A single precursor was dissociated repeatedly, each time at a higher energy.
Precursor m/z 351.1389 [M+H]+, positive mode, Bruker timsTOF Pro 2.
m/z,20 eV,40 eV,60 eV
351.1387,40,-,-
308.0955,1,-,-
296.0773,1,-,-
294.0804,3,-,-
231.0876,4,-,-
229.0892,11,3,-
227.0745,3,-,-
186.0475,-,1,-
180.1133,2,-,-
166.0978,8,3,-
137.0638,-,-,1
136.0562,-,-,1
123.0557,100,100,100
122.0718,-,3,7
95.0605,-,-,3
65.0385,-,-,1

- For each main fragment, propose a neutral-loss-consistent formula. 123.0557 C6H7N2O+
- What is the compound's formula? C17H20ClFN4O
- SMILES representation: c1(Cl)ccc(N2CCN(C(=O)c3n[nH]c(C)c3C)C(C)C2)cc1F
